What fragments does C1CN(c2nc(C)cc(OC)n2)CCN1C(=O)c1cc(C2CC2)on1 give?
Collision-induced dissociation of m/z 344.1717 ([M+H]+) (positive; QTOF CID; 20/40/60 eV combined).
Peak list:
#peak_mz, intensity
344.1736, 100
235.1200, 12
193.1098, 5
192.1139, 5
179.0857, 4
178.0982, 2
166.0985, 18
164.0828, 3
152.0829, 4
140.0829, 11
136.0419, 4
135.0564, 3
123.0563, 6
